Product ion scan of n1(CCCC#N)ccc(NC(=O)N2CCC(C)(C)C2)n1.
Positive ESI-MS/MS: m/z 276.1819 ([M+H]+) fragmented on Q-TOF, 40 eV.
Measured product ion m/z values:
- Tall [30-100%]: 100.113 [C6H14N+] 110.036 [C4H4N3O+] 177.078 [C8H9N4O+]
- Medium [5-30%]: 83.087 [C6H11+] 150.067 [C7H8N3O+] 258.172 [C14H20N5+]
- Short [0-5%]: 122.035 [C5H4N3O+]
CCS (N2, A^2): 167.0
